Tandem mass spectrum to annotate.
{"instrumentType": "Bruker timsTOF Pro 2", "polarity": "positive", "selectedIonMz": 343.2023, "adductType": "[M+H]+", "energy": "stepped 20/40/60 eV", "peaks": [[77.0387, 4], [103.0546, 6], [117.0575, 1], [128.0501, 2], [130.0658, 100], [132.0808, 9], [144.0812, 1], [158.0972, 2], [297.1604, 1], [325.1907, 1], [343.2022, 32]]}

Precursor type [M+H]+; M(neutral) = 343.2023 - 1.0073 = 342.1950 Da.
Of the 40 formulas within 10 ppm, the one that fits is C20H26N2O3 (+2.0 ppm, RDBE 9).
Taking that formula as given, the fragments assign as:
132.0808 C9H10N+, loss of C11H17NO3
130.0658 C9H8N+, loss of C11H19NO3
103.0546 C8H7+, loss of C12H20N2O3
77.0387 C6H5+, loss of C14H22N2O3; phenyl
Best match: CCOC1CC(O)C12CCN(C(=O)Cn1ccc3ccccc31)CC2 [C20H26N2O3]
